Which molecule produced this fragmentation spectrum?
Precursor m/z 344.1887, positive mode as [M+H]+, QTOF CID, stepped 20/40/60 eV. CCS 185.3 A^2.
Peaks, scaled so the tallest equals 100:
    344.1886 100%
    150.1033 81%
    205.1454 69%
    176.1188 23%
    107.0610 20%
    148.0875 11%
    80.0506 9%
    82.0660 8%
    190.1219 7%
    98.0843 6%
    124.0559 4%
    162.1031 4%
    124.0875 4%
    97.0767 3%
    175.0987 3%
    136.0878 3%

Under [M+H]+, neutral M equals 344.1887 - 1.0073 = 343.1814 Da.
Of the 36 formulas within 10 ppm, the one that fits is C18H22FN5O (+1.7 ppm, RDBE 10).
Reading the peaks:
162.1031 C9H12N3+, loss of C9H11FN2O
124.0875 C6H10N3+, loss of C12H13FN2O
124.0559 C7H7FN+, loss of C11H16N4O
98.0843 C5H10N2+, loss of C13H13FN3O
97.0767 C5H9N2+, loss of C13H14FN3O
82.0660 C5H8N+, loss of C13H15FN4O
Substructure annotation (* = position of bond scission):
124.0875 *N(*)c1nc(C)cnc1C
98.0843 *CN1CCN(*)CC1
97.0767 *CN1CCN(*)CC1
Record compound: 2-[4-(3,6-dimethylpyrazin-2-yl)piperazin-1-yl]-N-(2-fluorophenyl)acetamide [C18H22FN5O] Cc1cnc(C)c(N2CCN(CC(=O)Nc3ccccc3F)CC2)n1
